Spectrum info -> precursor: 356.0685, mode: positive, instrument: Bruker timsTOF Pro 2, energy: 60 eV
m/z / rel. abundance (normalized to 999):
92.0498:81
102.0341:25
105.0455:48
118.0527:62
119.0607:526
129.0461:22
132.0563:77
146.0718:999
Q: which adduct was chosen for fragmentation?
[M+H]+
Which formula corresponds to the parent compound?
C15H12F3N3O2S
What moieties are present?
aniline nitrogen; nitrile; sulfonamide; benzene ring; aryl fluoride
Compound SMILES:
CCNc1ccc(C#N)cc1NS(=O)(=O)c1ccc(F)c(F)c1F
